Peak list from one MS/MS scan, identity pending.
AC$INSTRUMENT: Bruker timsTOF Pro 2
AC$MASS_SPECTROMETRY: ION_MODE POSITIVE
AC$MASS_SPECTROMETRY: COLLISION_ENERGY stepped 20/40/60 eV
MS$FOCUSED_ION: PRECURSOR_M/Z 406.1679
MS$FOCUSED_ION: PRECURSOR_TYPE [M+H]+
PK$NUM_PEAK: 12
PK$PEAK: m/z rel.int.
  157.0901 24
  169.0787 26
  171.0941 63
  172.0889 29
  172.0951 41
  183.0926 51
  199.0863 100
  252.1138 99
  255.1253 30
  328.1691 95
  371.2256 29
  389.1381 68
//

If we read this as [M+H]+, the neutral should be 406.1679 - 1.0073 = 405.1606 Da.
Formula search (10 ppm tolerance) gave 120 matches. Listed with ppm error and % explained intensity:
C14H22ClF2N9O +0.6 ppm, 96%
C22H20FN5O2 +1.3 ppm, 96%
C19H21F2N5O3 -1.5 ppm, 96%
Peak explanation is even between C22H20FN5O2 and C19H21F2N5O3. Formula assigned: C22H20FN5O2 (+1.3 ppm, RDBE 15).
My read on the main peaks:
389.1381 C22H18FN4O2+, loss of ammonia (H3N)
199.0863 C12H11N2O+, loss of C10H10FN3O
Answer: C22H20FN5O2, Cc1ccc(-c2nn(CCC#N)cc2C(=O)Nc2ccc(F)c(C(N)=O)c2)cc1C
